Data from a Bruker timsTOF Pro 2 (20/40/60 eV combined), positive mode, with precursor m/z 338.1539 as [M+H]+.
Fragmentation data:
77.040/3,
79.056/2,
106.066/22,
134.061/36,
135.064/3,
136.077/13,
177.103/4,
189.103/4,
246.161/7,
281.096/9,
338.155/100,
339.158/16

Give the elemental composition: C16H23N3O3S
SMILES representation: Cc1ccc(C(=O)N2CCN(C3CCS(=O)(=O)C3)CC2)c(C)n1
